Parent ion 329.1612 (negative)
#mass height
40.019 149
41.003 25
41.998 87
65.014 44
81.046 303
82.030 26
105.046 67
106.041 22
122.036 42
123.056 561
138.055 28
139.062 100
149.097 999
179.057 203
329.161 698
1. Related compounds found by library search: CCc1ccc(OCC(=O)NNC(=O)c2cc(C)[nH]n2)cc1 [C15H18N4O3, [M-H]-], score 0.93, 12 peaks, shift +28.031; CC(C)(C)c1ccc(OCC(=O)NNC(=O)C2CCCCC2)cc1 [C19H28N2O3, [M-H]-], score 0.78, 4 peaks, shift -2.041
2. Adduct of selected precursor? [M-H]-
3. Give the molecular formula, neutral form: C17H22N4O3
4. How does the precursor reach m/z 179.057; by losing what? C10H14O
5. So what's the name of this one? N'-[(2-isopropyl-5-methylphenoxy)acetyl]-3-methyl-1H-pyrazole-5-carbohydrazide
6. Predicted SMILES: C(=O)(COc1cc(C)ccc1C(C)C)NNC(=O)c1cc(C)[nH]n1
7. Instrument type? Orbitrap ID-X, MSn scans merged into one pseudo-MS2
8. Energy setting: merged NCE 20/30/40/60
